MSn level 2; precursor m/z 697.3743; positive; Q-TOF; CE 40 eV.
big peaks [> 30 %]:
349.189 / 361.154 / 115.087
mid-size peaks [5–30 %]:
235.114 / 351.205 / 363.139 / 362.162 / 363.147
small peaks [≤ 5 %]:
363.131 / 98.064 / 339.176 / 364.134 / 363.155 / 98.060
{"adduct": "[2M+H]+", "formula": "C22H24N2O2", "precursor_ion": "C44H49N4O4+", "fragments": "349.189 C22H25N2O2+, 235.114 C17H15O+, 115.087 C5H11N2O+", "smiles": "O=C1CCC(NC(=O)CCCc2ccc3c(c2)-c2ccccc2C3)CN1"}
